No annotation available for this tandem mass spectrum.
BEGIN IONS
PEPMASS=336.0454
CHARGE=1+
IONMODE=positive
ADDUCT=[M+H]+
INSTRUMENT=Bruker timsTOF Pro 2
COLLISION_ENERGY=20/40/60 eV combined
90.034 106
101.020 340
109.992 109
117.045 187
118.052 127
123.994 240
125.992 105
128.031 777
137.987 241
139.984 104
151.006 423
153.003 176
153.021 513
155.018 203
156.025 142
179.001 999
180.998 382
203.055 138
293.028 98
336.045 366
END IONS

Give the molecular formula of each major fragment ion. 203.055 C12H7F2N+, 156.025 C7H4F2NO+, 128.031 C6H4F2N+, 123.994 C6H3ClN+, 90.034 C6H4N+
So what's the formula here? C14H8ClF2N5O
Top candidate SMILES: c1c(-n2cnnn2)ccc(C(=O)Nc2ccc(F)cc2F)c1Cl
